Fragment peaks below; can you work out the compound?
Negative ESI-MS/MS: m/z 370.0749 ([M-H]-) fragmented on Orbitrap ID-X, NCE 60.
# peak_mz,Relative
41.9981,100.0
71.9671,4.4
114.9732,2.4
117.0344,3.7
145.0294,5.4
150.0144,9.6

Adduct [M-H]- -> M = 370.0749 + 1.0073 = 371.0822 Da
Within 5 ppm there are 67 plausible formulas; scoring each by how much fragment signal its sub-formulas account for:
C14H18ClN5O3S +0.8 ppm, 100%
C17H19F2NO2S2 -0.9 ppm, 100%
C19H17NO5S -1.5 ppm, 100%
Fragment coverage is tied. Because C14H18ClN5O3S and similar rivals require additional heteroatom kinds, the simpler C19H17NO5S is chosen (-1.5 ppm; RDBE 12).
Product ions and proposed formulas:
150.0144 C8H6OS-, loss of C11H10NO4
145.0294 C9H5O2-, loss of C10H11NO3S
117.0344 C8H5O-, loss of C11H11NO4S
71.9671 C2OS-, loss of C17H16NO4
41.9981 CNO-, loss of C18H16O4S; cyanate
Annotated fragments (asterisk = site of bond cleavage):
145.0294 *Cc1ccc(OCC(*)=O)cc1
117.0344 *CC(=O)c1cccc(*)c1
Candidate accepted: COc1cccc(C(=O)COc2ccc(CC3SC(=O)NC3=O)cc2)c1, C19H17NO5S.
What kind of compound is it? Organooxygen compounds / Carbonyl compounds
